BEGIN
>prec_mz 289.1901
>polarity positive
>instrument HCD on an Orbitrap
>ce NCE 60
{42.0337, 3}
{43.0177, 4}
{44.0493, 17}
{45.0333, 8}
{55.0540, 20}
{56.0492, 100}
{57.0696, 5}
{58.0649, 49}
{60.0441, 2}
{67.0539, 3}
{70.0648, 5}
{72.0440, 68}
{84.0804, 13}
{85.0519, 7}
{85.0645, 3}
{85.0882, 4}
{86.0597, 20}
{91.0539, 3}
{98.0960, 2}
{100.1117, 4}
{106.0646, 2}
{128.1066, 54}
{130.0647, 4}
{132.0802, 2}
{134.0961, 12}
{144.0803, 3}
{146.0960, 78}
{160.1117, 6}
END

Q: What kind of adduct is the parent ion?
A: [M+H]+
Q: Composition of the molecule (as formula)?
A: C17H24N2O2
Q: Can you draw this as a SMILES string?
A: CC1(C)COCCN1CC(=O)Nc1ccc2c(c1)CCC2
